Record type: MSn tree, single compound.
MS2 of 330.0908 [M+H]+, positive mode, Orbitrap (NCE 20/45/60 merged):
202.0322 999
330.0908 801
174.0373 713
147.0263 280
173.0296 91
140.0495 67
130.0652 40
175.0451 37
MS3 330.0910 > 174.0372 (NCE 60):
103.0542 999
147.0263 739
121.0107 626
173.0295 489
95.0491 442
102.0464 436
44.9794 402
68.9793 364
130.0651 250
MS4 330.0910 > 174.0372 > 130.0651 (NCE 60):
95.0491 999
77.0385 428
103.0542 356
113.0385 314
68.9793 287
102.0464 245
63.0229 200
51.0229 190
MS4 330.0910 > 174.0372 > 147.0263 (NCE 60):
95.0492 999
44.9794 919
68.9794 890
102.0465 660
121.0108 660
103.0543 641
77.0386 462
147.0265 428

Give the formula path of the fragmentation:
C16H16N3O3S+ -(C6H8N2O3)-> C10H8NS+ -(CS)-> C9H8N+
C16H16N3O3S+ -(C6H8N2O3)-> C10H8NS+ -(CHN)-> C9H7S+
FORMULA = C16H15N3O3S
SMILES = Cc1nc(-c2cccs2)ccc1C(=O)NC1CCC(=O)NC1=O
